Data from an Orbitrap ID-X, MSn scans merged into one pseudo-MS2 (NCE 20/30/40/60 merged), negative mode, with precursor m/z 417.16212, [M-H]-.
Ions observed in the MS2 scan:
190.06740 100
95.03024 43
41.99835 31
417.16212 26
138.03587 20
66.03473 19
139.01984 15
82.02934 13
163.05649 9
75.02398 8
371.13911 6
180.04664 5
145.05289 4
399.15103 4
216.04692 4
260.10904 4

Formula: C25H23FN2O3
Precursor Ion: C25H22FN2O3-
Diagnostic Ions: 41.99835 = cyanate
Smiles: O=C(NCc1ccc(-c2ccccc2)cc1)C1CC(O)CN1C(=O)c1ccc(F)cc1
